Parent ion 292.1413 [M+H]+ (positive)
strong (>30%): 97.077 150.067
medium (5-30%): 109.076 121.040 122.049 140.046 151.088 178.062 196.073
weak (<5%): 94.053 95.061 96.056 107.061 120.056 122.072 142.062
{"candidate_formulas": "C10H18FN5O4 (-0.9 ppm), C13H17N5O3 (+3.0 ppm), C11H19F2N5S (+3.8 ppm); 18 CHNOPSFCl formulas within 10 ppm", "formula": "C13H17N5O3", "name": "2-{4-[3-(3,5-dimethyl-1H-pyrazol-1-yl)propanamido]-1H-pyrazol-1-yl}acetic acid", "smiles": "Cc1cc(C)n(CCC(=O)Nc2cnn(CC(=O)O)c2)n1", "instrument": "Bruker timsTOF Pro 2", "collision_energy": "40 eV", "ccs": "170.6"}
